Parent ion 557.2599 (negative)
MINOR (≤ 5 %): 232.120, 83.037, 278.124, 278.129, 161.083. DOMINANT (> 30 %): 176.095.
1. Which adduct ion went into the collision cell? [2M-H]-
2. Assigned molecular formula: C12H17N5O3
3. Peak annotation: 232.120 C11H14N5O-, 176.095 C8H10N5-
4. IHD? 7
5. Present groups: carboxylic acid, alcohol, pyrimidine
6. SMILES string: CCCc1cc(NCC(C)(O)C(=O)O)n2ncnc2n1
7. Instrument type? Bruker timsTOF Pro 2
8. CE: 60 eV
9. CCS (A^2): 230.4
